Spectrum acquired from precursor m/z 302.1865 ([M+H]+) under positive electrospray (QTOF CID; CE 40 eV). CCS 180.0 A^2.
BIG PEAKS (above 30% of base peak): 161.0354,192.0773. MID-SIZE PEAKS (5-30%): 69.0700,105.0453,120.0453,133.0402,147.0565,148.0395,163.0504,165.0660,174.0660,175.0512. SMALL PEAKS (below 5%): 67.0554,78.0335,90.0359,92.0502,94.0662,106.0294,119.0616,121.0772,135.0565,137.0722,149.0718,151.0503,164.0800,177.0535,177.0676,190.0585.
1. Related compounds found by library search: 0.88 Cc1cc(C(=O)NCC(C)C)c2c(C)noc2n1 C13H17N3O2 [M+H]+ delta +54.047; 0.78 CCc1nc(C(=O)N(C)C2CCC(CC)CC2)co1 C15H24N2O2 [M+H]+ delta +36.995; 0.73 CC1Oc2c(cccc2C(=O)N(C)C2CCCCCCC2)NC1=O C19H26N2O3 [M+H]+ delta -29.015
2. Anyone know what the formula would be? C17H23N3O2
3. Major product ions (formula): 192.0773 C9H10N3O2+; 175.0512 C9H7N2O2+; 174.0660 C9H8N3O+; 163.0504 C8H7N2O2+; 161.0354 C8H5N2O2+; 133.0402 C7H5N2O+; 105.0453 C6H5N2+; 69.0700 C5H9+
4. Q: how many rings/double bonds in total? 8
5. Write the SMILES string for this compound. Cc1cc(C(=O)NC2CCCCCCC2)c2c(C)noc2n1
